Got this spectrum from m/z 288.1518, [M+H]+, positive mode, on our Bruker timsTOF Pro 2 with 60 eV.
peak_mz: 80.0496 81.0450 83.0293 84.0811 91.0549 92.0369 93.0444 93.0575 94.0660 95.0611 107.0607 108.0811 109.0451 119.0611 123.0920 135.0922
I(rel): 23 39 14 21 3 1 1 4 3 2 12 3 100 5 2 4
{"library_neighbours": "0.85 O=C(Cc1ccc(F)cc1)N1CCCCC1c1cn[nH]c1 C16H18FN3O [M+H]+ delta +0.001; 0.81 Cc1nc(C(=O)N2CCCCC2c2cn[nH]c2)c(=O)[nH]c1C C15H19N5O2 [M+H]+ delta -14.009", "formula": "C16H18FN3O", "precursor_ion": "C16H19FN3O+", "smiles": "O=C(Cc1ccccc1F)N1CCCCC1c1cn[nH]c1"}
